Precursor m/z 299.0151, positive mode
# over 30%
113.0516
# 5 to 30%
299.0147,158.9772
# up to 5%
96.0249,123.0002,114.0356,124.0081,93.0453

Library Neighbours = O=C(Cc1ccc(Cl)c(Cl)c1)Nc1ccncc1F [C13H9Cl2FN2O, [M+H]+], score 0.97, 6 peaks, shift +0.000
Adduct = [M+H]+
Neutral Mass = 298.0076
Formula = C13H9Cl2FN2O
Fragments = 113.0516 C5H6FN2+; 96.0249 C5H3FN+
Rdbe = 9
Smiles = O=C(Cc1cc(Cl)ccc1Cl)Nc1ccncc1F
Instrument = Bruker timsTOF Pro 2
Collision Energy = stepped 20/40/60 eV
Ccs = 165.5
